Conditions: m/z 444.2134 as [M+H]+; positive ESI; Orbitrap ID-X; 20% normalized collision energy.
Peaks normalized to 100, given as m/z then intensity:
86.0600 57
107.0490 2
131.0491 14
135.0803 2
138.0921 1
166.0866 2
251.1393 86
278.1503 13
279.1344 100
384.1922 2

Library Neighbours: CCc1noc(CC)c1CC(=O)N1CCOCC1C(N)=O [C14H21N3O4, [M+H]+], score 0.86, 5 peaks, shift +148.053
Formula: C23H29N3O6
Smiles: Cc1cc(C(C(=O)N2CC(O)CC2C(=O)NC(CC(=O)O)c2ccccc2)C(C)C)on1
Name: VHL Ligand 8
